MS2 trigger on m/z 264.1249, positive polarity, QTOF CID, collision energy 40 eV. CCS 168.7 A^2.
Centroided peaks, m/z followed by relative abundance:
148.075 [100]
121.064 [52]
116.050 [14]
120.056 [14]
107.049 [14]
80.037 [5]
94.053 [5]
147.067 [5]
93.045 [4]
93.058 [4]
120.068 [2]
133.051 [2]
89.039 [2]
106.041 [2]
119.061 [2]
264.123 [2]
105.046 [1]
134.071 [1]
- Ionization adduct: [M+H]+
- What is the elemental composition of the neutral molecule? C15H13N5
- Assigned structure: c1ccc(C#N)cc1CNc1cnc2[nH]nc(C)c2c1
